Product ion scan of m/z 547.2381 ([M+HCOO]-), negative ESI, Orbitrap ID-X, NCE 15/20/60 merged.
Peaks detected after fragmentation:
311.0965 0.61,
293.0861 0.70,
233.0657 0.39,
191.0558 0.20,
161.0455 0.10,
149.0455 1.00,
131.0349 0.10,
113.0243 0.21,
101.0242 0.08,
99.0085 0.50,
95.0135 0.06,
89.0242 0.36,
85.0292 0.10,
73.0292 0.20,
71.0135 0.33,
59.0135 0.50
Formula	C24H38O11
Np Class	Terpenoids > Apocarotenoids > Megastigmanes
Smiles	CC1=CC(=O)CC(C)(C)C1C=CC(C)OC1OC(CO)C(O)C(O)C1OC1OCC(O)(CO)C1O
Name	Salvionoside B
